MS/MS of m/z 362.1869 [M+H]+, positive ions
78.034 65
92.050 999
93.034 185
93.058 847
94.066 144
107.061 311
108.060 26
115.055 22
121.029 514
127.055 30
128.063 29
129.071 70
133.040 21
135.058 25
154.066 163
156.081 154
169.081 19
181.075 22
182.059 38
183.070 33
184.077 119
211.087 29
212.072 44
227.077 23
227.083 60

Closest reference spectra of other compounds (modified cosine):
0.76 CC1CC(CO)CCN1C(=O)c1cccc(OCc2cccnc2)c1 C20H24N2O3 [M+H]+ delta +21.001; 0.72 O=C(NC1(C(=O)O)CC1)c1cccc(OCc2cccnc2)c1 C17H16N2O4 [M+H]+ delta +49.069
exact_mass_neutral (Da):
361.1790
From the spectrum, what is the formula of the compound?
C22H23N3O2
What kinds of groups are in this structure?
amide; benzene ring; pyridine
What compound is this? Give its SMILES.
CC(C)N(Cc1cccnc1)C(=O)c1cccc(OCc2cccnc2)c1
Instrument:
Bruker timsTOF Pro 2
Collision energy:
60 eV
CCS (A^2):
181.7
